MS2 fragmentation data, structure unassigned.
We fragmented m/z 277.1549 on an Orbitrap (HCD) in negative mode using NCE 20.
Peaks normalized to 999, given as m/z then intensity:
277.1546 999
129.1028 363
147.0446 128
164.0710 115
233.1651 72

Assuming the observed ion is [M-H]-, M is 277.1549 + 1.0073 = 278.1622 Da.
Against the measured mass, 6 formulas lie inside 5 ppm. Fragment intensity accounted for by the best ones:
C10H23ClN6O 0.0 ppm, 72%
C9H23N6O2P +0.6 ppm, 53%
C8H19FN8O2 +2.4 ppm, 89%
C15H22N2O3 -3.1 ppm, 100%
Top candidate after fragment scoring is C15H22N2O3 at -3.1 ppm with RDBE 6.
Interpreting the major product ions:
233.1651 C14H21N2O-, loss of carbon dioxide (CO2)
164.0710 C9H10NO2-, loss of C6H11NO
147.0446 C9H7O2-, loss of C6H14N2O
129.1028 C6H13N2O-, loss of C9H8O2
Compound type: Amino acids, peptides, and analogues
The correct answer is H-leu-phe-oh, C15H22N2O3, SMILES C(Cc1ccccc1)(NC(=O)C(N)CC(C)C)C(=O)O.
